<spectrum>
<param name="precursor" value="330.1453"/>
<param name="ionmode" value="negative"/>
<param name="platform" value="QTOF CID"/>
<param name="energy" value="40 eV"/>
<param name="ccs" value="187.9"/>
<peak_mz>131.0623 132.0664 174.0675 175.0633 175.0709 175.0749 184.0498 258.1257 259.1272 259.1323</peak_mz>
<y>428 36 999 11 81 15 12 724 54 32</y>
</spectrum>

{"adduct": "[M-H]-", "formula": "C17H21N3O4", "fragments": "258.1257 C14H16N3O2-; 174.0675 C9H8N3O-; 131.0623 C8H7N2-", "smiles": "Cn1cnc2cc(C(=O)N(CCC(=O)O)CC3CCCO3)ccc21"}
